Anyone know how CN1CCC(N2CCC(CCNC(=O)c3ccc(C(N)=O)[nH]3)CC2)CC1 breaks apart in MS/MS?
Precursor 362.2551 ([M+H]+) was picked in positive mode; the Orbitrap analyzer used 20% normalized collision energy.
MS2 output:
m/z,Height,assignment
98.0963,1000,C6H12N+
226.2281,249,C13H28N3+
345.2284,136,C19H29N4O2+
362.2552,641,C19H32N5O2+
